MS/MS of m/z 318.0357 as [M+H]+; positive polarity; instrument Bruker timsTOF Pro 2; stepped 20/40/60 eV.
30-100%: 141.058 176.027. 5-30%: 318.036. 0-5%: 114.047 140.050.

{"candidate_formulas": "C13H7N3O7 (+0.1 ppm), C16H12ClNO2S (+2.2 ppm), C12H5F2N7S (-3.5 ppm), C9H15Cl2FN3O2P (+6.7 ppm), C13H16ClNO2S2 (-8.4 ppm); 80 CHNOPSFCl formulas within 10 ppm", "formula": "C16H12ClNO2S", "fragments": "176.027 C10H7ClN+; 141.058 C10H7N+", "smiles": "O=S(=O)(Cc1ccc(Cl)c2cccnc12)c1ccccc1"}
